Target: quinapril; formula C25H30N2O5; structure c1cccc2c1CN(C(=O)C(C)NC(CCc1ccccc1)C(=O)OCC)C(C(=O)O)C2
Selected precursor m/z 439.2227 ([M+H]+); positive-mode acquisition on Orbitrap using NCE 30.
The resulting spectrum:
| m/z | I(rel) | Ion |
| :--- | :--- | :--- |
| 234.149 | 999 | C14H20NO2+ |
| 162.128 | 22 | C11H16N+ |
| 160.112 | 101 | C11H14N+ |
| 134.096 | 69 | C9H12N+ |
| 130.086 | 153 | C6H12NO2+ |
| 117.070 | 43 | C9H9+ |
